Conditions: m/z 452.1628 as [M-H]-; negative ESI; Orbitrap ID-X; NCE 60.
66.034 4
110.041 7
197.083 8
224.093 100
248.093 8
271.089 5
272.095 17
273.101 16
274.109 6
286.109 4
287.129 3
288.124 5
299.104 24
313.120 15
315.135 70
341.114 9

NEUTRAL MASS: 453.1713
FORMULA: C25H20FN7O
NAME: SP-96
SMILES: Cn1cc(-c2ccc3c(Nc4cccc(NC(=O)Nc5cccc(F)c5)c4)ncnc3c2)cn1
